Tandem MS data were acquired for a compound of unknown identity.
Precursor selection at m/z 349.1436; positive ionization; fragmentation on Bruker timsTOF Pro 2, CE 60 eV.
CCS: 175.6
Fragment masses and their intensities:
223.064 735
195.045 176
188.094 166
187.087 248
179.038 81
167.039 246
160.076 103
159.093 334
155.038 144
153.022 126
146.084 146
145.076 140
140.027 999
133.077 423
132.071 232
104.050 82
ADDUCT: [M+H]+
NEUTRAL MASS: 348.1353
FRAGMENTS: 223.064 C11H12ClN2O+, 187.087 C11H11N2O+, 159.093 C10H11N2+, 140.027 C7H7ClN+, 133.077 C8H9N2+
FORMULA: C17H21ClN4O2
RDBE: 9
GROUPS: lactam, aniline nitrogen, benzene ring, aryl chloride
SMILES: CC(C)(C)c1noc(CNc2cc(N3CCCC3=O)ccc2Cl)n1
